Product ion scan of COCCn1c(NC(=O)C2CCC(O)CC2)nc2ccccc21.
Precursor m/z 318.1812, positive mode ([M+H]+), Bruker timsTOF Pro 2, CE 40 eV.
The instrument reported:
msms = {
    192.114: 100,
    160.087: 13,
    134.072: 15,
    81.070: 31,
    79.054: 6
}
